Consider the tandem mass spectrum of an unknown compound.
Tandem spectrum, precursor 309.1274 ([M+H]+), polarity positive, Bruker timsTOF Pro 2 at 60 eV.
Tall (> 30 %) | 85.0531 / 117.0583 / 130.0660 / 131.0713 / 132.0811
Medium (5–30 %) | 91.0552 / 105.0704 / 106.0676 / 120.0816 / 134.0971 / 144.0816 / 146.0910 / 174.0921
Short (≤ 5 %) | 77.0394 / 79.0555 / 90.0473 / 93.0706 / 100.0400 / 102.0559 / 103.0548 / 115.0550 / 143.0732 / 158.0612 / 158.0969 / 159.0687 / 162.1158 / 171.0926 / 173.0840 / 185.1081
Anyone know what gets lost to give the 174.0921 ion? C4H9NO2S. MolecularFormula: C15H20N2O3S. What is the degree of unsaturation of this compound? 7. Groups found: amide, aniline nitrogen, benzene ring. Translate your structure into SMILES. CN1CCN(C(=O)CS(=O)(=O)C2CC2)Cc2ccccc21.
